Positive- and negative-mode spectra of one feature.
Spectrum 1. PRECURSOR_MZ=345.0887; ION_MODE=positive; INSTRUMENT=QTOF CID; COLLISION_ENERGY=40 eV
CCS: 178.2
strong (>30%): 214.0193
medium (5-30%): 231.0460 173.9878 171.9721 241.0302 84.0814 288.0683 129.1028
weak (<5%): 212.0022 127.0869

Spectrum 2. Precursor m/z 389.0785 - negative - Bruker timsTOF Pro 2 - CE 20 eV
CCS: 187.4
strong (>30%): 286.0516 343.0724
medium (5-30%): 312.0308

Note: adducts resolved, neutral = 344.0814 from 345.0887 as [M+H]+; 344.0803 from 389.0785 as [M+HCOO]-.
{"formula": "C14H18Cl2N4O2", "fragments": "from the [M+H]+ precursor, 241.0302 C11H11Cl2N2+, 231.0460 C10H13Cl2N2+, 214.0193 C10H10Cl2N+, 173.9878 C7H6Cl2N+, 171.9721 C7H4Cl2N+", "smiles": "CNC(=O)NCC(=O)NC1CCN(c2ccc(Cl)cc2Cl)C1"}
